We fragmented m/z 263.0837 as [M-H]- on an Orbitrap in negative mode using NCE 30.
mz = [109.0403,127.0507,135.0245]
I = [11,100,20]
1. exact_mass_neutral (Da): 264.0910
2. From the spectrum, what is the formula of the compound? C13H13FN2O3
3. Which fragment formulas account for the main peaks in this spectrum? 127.0507 C5H7N2O2-, 109.0403 C5H5N2O-
4. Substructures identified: amide, imide, benzene ring, aryl fluoride
5. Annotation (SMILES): O=C1CCC(NC(=O)Cc2ccc(F)cc2)C(=O)N1
